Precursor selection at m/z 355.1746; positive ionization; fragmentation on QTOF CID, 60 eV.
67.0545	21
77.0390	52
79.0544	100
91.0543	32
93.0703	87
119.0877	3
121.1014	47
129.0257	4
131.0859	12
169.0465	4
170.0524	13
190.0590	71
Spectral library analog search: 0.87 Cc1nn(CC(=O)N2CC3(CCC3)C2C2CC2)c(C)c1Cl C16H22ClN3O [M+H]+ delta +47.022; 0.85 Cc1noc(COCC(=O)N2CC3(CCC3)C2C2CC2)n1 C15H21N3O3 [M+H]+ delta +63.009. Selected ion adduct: [M+H-NH3]+. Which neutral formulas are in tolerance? C16H31F2NO4S (-0.8 ppm), C17H24F3N5O (+1.6 ppm), C16H35Cl2N3S (+2.7 ppm), C13H31FN5O2PS (+5.0 ppm), C14H33N3O4S2 (+7.1 ppm); 49 CHNOPSFCl formulas within 10 ppm. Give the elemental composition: C17H24F3N5O. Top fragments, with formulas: 190.0590 C7H7F3N3+, 170.0524 C7H6F2N3+, 121.1014 C9H13+, 93.0703 C7H9+, 91.0543 C7H7+, 79.0544 C6H7+, 77.0390 C6H5+, 67.0545 C5H7+. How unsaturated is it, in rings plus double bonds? 7. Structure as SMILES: NC1C2CCCC1CC(C(=O)NCCNc1nccc(C(F)(F)F)n1)C2.
